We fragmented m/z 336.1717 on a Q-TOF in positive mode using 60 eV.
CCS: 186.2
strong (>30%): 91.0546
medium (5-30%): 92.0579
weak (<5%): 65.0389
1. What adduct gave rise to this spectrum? [M+H]+
2. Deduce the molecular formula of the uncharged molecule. C20H21N3O2
3. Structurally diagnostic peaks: 91.0546 = benzyl/tropylium
4. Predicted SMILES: N#CC1(C(=O)Nc2cccn(Cc3ccccc3)c2=O)CCCCC1
